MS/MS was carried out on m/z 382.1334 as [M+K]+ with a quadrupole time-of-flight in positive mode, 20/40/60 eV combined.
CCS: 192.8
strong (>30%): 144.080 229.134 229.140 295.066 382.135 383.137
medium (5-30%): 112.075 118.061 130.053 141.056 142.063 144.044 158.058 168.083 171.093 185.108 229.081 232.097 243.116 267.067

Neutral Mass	343.1718
Precursor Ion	C19H25KN3OS+
Fragments	229.134 C14H17N2O+, 171.093 C11H11N2+, 144.080 C10H10N+, 141.056 C5H12KNO+, 130.053 C8H6N2+
Formula	C19H25N3OS
Rdbe	9
Groups	amide; secondary amine; benzene ring; thiazole
Smiles	Cc1csc(C(C)(C)NCC(=O)NC2(c3ccccc3)CCC2)n1
